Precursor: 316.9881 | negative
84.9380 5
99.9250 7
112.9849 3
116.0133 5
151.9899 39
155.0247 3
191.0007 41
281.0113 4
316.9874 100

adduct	[M-H]-
neutral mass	317.9963
formula	C15H8Cl2N2O2
precursor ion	C15H7Cl2N2O2-
smiles	Clc1ccc2oc(Cc3nc4cc(Cl)ccc4o3)nc2c1
name	5-chloro-2-[(5-chloro-1,3-benzoxazol-2-yl)methyl]-1,3-benzoxazole
instrument	Orbitrap ID-X
collision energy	merged NCE 20/60
